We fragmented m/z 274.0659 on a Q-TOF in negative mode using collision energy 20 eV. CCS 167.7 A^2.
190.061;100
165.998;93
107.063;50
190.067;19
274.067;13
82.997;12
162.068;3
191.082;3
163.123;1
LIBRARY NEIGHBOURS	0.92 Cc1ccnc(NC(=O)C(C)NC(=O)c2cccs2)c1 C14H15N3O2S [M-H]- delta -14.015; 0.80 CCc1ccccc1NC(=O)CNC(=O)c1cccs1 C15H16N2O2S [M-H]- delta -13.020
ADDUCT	[M-H]-
FORMULA	C13H13N3O2S
SMILES	Cc1ccnc(NC(=O)CNC(=O)c2cccs2)c1
NAME	N-(4-methylpyridin-2-yl)-2-[(thiophen-2-yl)formamido]acetamide
